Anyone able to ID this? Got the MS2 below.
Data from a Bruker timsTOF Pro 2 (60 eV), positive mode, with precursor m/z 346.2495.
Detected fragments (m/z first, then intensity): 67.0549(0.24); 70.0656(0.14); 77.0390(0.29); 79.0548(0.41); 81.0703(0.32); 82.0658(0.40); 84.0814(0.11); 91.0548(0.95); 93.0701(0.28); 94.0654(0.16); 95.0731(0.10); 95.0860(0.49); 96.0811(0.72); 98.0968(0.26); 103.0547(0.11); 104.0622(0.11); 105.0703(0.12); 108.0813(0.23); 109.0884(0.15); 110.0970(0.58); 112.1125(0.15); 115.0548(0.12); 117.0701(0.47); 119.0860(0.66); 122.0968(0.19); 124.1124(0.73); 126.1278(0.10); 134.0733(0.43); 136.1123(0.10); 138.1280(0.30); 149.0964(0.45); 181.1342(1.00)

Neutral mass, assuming [M+H]+: 346.2495 - 1.0073 = 345.2422 Da.
Only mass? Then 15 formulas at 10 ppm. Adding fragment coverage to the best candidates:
C20H31N3O2 +1.7 ppm, 100%
C13H28FN9O +6.2 ppm, 94%
C16H27N9 +9.5 ppm, 83%
Of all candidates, C20H31N3O2 explains the product ions best (+1.7 ppm, RDBE 7).
Major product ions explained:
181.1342 C10H17N2O+, loss of C10H15NO
149.0964 C10H13O+, loss of C10H19N3O
124.1124 C8H14N+, loss of C12H18N2O2
119.0860 C9H11+, loss of C11H21N3O2
117.0701 C9H9+, loss of C11H23N3O2
110.0970 C7H12N+, loss of C13H20N2O2
96.0811 C6H10N+, loss of C14H22N2O2
95.0860 C7H11+, loss of C13H21N3O2
91.0548 C7H7+, loss of C13H25N3O2; benzyl/tropylium
Putative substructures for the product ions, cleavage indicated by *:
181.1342 *C(=O)N1CCC2(CCCN(C)C2)C1
149.0964 *CCc1cc(C)ccc1OC
119.0860 *CCc1cc(C)ccc1*
117.0701 *CCc1cc(C)ccc1*
These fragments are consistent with N-[2-(2-methoxy-5-methylphenyl)ethyl]-7-methyl-2,7-diazaspiro[4.5]decane-2-carboxamide, C20H31N3O2 (COc1ccc(C)cc1CCNC(=O)N1CCC2(CCCN(C)C2)C1).
Note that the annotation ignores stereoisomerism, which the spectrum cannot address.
